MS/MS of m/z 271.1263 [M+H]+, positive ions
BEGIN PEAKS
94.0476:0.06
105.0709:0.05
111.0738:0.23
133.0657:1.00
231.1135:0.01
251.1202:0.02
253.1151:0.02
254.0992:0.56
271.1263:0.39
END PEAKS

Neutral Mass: 270.1180
Formula: C13H16F2N2O2
Fragments: 254.0992 C13H14F2NO2+; 111.0738 C3H9F2N2+; 94.0476 C3H6F2N+
Neutral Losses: H3N (ammonia) to 254.0992
Rdbe: 6
Smiles: NCC(F)(F)CNC(=O)C1CCOc2ccccc21
Instrument: Bruker timsTOF Pro 2
Collision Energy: 20 eV
Ccs: 160.5
